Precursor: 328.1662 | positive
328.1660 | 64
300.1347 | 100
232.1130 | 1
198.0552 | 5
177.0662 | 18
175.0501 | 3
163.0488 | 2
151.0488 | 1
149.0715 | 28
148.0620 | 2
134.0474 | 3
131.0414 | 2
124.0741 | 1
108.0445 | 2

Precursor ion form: [M+H]+
Q: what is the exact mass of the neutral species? 327.1583
Which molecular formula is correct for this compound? C18H21N3O3
Proposed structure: COc1ccn2c(C(=O)N3CC4(CCC4)C4COCC43)cnc2c1
Instrument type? Bruker timsTOF Pro 2
CE: 40 eV
Collision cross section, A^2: 180.2
